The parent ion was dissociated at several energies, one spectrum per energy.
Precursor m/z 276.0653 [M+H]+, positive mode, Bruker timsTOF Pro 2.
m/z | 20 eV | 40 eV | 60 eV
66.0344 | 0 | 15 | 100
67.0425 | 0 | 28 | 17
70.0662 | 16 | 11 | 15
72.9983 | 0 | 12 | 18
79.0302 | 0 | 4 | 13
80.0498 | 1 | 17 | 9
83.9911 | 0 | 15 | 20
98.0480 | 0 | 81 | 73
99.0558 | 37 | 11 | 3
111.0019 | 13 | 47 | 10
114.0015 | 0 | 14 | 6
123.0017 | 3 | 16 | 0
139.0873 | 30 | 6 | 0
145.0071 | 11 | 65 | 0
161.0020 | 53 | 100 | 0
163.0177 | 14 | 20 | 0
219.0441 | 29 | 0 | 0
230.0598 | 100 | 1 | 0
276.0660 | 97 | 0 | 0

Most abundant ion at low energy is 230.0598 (C8H12N3O3S+); at high energy it is 66.0344 (C4H4N+).
1. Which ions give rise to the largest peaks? 230.0598 C8H12N3O3S+; 219.0441 C7H11N2O4S+; 163.0177 C4H7N2O3S+; 161.0020 C4H5N2O3S+; 145.0071 C4H5N2O2S+; 114.0015 C4H4NOS+; 99.0558 C4H7N2O+; 98.0480 C4H6N2O+
2. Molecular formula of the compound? C9H13N3O5S
3. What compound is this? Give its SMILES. C=CCN(CC(=O)O)S(=O)(=O)c1c(N)noc1C
